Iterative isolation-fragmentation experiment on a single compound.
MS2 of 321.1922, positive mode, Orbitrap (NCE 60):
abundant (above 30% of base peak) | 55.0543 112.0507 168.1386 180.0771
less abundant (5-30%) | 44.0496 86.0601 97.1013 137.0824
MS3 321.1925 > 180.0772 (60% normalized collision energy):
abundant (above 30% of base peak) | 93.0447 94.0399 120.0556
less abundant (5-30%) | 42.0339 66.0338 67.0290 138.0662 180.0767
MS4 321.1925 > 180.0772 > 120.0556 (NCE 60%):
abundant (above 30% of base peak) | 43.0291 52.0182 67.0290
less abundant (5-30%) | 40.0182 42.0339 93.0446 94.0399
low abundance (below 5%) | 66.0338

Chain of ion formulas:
C16H25N4O3+ -(C8H15NO)-> C8H10N3O2+ -(C2H4O2)-> C6H6N3+
Adduct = [M+H]+
Formula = C16H24N4O3
Smiles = c1(C(=O)OC)nccc(NCCNC(=O)CC2CCCCC2)n1
